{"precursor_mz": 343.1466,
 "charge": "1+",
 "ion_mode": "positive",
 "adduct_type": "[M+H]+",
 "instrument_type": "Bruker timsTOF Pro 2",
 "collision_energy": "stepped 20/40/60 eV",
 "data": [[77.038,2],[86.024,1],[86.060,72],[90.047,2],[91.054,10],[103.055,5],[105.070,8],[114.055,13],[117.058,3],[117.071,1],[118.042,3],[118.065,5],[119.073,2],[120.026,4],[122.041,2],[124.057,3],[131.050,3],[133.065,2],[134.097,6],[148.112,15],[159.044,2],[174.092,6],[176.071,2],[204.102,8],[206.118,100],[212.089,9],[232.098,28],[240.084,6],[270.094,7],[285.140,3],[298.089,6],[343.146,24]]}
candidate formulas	C16H20F2N2O4 (+0.6 ppm), C18H24ClFO3 (-1.4 ppm), C16H24Cl2N4 (+4.4 ppm); 66 CHNOPSFCl formulas within 10 ppm
formula	C16H20F2N2O4
fragments	232.098 C10H15FNO4+; 148.112 C10H14N+; 114.055 C5H8NO2+; 91.054 C7H7+; 86.060 C4H8NO+
diagnostic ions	91.054 = benzyl/tropylium
smiles	CCN1C(=O)COC(C(=O)NCC(F)(F)CO)C1c1ccccc1
